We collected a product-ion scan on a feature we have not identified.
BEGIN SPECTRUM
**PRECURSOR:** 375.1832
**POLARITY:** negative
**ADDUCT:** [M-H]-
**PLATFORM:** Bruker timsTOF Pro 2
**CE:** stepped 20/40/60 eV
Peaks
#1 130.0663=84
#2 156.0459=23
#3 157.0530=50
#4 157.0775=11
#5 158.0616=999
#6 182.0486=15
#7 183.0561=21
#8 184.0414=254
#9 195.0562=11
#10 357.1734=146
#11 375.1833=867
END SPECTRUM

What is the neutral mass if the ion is [M-H]-? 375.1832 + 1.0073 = 376.1905 Da.
Even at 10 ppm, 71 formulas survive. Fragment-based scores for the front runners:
C13H26FN8O2P +1.2 ppm, 100%
C22H24N4O2 +1.5 ppm, 100%
C19H25FN4O3 -1.6 ppm, 100%
C20H29N2O3P -2.9 ppm, 100%
Result: C22H24N4O2 (+1.5 ppm, RDBE 13). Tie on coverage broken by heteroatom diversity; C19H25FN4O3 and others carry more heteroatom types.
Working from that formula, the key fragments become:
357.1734 C22H21N4O-, loss of water (H2O)
184.0414 C11H6NO2-, loss of C11H17N3
158.0616 C10H8NO-, loss of C12H15N3O
130.0663 C9H8N-, loss of C13H15N3O2
Annotation: O=C(Cc1cc2ccccc2[nH]c1=O)NCC1CCN(c2ccncc2)CC1, C22H24N4O2
